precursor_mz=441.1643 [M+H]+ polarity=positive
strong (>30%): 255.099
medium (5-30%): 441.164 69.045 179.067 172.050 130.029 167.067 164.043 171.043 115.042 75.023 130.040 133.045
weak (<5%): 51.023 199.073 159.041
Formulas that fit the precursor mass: C22H19F3N6O (-0.5 ppm), C11H24F4N8O4S (-1.6 ppm), C19H34ClO5PS (+3.9 ppm); 116 CHNOPSFCl formulas within 5 ppm
Based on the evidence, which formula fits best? C22H19F3N6O
Key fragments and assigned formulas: 255.099 C12H11N6O+; 179.067 C11H9F2+; 167.067 C10H9F2+; 130.029 C8H4NO+; 75.023 C6H3+
Propose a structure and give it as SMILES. Cn1c(-c2n[nH]c(=O)c3ccccc23)nnc1N1CCC(c2ccc(C(F)(F)F)cc2)C1
Instrument: Orbitrap ID-X, MSn scans merged into one pseudo-MS2
Energy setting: merged NCE 20/40/60
